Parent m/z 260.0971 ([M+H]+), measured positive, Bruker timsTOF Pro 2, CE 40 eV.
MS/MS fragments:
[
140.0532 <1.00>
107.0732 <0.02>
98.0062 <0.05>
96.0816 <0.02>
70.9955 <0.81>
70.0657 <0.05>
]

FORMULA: C12H13N5S
SMILES: CC(C)c1nc(CNc2ncncc2C#N)cs1
